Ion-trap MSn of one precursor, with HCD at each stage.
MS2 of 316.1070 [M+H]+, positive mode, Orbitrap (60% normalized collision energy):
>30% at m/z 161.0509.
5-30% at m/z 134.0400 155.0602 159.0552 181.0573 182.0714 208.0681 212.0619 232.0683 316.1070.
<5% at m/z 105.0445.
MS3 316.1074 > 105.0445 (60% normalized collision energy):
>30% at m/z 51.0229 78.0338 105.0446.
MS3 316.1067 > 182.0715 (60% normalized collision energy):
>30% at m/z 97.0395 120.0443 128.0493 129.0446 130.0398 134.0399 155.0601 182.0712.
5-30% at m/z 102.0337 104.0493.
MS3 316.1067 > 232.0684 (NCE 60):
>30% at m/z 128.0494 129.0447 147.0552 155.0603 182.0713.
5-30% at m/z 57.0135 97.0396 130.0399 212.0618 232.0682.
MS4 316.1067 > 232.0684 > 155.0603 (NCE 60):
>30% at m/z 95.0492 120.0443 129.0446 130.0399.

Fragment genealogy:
C14H14F4N3O+ -(C3H6F4O)-> C11H8N3+
C14H14F4N3O+ -(C2H6F2O)-> C12H8F2N3+ -(C2HF2N)-> C10H7N2+
{"formula": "C14H13F4N3O", "smiles": "FC(F)c1nc(N2CCOC(C(F)F)C2)c2ccccc2n1"}
